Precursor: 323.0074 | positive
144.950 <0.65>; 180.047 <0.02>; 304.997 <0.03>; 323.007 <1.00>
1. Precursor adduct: [M+H]+
2. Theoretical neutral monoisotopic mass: 322.0001
3. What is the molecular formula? C14H11ClN2OS2
4. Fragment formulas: 144.950 C5H2ClOS+
5. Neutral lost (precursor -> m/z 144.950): C9H10N2S
6. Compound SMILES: CCc1cccc2sc(NC(=O)c3ccc(Cl)s3)nc12
7. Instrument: Orbitrap ID-X
8. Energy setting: NCE 20%
